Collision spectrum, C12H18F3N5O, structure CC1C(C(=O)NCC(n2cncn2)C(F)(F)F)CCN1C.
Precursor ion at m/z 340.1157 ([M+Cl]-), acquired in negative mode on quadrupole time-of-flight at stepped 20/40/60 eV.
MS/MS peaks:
m/z (Th)	INTENSITY
83.0058	40
103.0121	28
130.0220	100
140.0269	17
229.1054	5
304.1407	91
340.1155	24
Ion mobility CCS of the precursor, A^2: 169.3
